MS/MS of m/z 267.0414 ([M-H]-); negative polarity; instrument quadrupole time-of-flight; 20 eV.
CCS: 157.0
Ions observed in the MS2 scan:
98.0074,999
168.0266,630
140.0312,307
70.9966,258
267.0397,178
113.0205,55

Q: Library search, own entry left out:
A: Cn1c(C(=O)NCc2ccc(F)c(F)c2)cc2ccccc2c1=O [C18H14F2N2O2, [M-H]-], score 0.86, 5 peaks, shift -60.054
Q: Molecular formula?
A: C12H10F2N2OS
Q: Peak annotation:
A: 168.0266 C8H4F2NO-; 140.0312 C7H4F2N-; 113.0205 C6H3F2-; 98.0074 C4H4NS-
Q: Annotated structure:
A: Cc1ncsc1C(=O)NCc1cc(F)cc(F)c1
Q: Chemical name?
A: N-[(3,5-difluorophenyl)methyl]-4-methyl-1,3-thiazole-5-carboxamide
